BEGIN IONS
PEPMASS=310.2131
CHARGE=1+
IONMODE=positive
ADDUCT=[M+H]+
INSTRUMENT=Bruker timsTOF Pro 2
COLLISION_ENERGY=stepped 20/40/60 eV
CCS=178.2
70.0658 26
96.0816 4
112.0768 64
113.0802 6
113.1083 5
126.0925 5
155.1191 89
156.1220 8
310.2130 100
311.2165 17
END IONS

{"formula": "C16H27N3O3", "smiles": "CC(=O)NC1CCN(CC(=O)N2CCOCC2C2CC2)CC1"}
